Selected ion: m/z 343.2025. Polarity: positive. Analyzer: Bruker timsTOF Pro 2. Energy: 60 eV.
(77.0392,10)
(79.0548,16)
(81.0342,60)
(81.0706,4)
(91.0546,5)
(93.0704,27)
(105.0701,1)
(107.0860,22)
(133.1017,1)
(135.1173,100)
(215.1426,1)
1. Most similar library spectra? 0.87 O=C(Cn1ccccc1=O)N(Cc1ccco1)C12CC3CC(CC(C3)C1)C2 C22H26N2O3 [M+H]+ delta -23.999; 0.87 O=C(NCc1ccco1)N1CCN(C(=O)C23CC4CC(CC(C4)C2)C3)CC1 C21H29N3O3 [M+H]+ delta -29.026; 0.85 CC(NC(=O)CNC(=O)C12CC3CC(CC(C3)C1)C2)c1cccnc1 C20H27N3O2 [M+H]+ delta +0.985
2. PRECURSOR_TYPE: [M+H]+
3. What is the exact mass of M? 342.1943
4. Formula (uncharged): C20H26N2O3
5. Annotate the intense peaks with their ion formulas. 135.1173 C10H15+; 93.0704 C7H9+; 81.0342 C5H5O+
6. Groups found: amide; lactam; furan
7. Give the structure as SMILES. O=C(NC12CC3CC(CC(C3)C1)C2)C1CC(=O)N(Cc2ccco2)C1
8. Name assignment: N-(adamantan-1-yl)-1-[(furan-2-yl)methyl]-5-oxopyrrolidine-3-carboxamide
